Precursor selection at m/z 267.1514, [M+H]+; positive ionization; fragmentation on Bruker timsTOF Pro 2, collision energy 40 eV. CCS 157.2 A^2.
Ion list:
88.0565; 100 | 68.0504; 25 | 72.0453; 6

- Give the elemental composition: C14H19FN2O2
- Top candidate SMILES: Cc1ccccc1OCCNC(=O)C1CC(F)CN1
